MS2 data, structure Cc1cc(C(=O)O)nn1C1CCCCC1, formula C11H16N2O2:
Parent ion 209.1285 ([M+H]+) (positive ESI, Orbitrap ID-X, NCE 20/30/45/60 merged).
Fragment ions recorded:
peak_mz      rel_int      label
209.128      100          C11H17N2O2+
191.118      39           C11H15N2O+
127.050      50           C5H7N2O2+
109.039      91           C5H5N2O+
83.085       43           C6H11+
55.054       74           C4H7+
54.034       3
53.038       9            C4H5+
41.038       3            C3H5+
